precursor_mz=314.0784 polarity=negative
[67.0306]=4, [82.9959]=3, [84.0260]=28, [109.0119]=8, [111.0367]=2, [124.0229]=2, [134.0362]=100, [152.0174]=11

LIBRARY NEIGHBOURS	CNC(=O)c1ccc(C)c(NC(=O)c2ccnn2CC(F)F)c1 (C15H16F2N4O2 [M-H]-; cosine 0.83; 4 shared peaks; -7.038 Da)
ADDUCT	[M-H]-
CANDIDATE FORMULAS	C13H15F2N3O2S (+1.2 ppm), C8H10F5N7O (-3.2 ppm), C15H13F4NO2 (-8.1 ppm), C19H13N3S (+8.4 ppm); 52 CHNOPSFCl formulas within 10 ppm
FORMULA	C13H15F2N3O2S
FRAGMENTS	152.0174 C7H6NOS-; 134.0362 C6H4N3O-; 109.0119 C6H5S-; 82.9959 C4H3S-; 67.0306 C3H3N2-
SMILES	O=C(NC(CCO)c1cccs1)c1ccnn1CC(F)F
INSTRUMENT	Bruker timsTOF Pro 2
COLLISION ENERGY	40 eV
CCS	166.3
